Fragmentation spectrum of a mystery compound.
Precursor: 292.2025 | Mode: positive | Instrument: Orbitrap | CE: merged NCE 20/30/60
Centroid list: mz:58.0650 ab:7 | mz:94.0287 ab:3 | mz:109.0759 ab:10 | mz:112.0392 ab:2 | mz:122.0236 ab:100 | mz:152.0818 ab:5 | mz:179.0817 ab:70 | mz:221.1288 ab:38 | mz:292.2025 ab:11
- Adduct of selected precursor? [M+H]+
- Monoisotopic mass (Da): 291.1947
- Which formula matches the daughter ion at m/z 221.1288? C12H17N2O2+
- To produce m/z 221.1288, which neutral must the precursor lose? C4H9N
- Provide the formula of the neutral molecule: C16H25N3O2
- Determine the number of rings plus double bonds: 6
- Functional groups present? amide; tertiary amine; pyridine
- Structure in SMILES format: CC(C)Oc1ccc(C(=O)NCC(C)N(C)C2CC2)cn1
